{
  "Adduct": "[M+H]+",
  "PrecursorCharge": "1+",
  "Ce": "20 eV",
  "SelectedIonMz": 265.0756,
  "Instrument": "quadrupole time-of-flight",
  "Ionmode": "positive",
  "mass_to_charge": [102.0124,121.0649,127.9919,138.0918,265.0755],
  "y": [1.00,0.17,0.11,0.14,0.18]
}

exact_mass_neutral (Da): 264.0681. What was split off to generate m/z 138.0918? C3HN3OS. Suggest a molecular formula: C11H12N4O2S. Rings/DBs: 8. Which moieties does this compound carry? phenol; urea; benzene ring. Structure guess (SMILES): C(=O)(NCCc1cccc(O)c1)Nc1cnns1.
